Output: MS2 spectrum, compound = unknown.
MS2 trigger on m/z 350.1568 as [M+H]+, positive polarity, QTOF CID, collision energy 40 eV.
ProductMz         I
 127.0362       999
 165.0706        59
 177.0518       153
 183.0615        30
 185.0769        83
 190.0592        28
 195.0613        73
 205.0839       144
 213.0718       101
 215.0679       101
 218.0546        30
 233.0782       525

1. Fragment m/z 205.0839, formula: C13H11F2+
2. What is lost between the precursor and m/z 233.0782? C5H11NO2
3. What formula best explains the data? C19H21F2NO3
4. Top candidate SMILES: OCC1CN(Cc2cccc(OCc3ccc(F)cc3F)c2)CC1O
